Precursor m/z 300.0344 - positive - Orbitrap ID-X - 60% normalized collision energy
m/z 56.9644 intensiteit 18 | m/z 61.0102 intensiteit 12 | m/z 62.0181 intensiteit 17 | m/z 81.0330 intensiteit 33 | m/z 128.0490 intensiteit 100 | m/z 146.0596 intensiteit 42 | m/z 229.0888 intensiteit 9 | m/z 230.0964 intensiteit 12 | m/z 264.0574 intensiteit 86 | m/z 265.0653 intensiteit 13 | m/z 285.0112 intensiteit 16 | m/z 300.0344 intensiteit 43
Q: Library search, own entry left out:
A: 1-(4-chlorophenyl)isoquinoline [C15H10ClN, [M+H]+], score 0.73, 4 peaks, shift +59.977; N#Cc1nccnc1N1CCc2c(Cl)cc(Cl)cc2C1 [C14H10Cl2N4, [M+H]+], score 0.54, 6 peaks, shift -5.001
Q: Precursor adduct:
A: [M+H-H2O]+
Q: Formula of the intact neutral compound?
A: C17H13Cl2NO
Q: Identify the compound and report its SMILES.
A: OC(Cc1ccc2ccccc2n1)c1ccc(Cl)c(Cl)c1
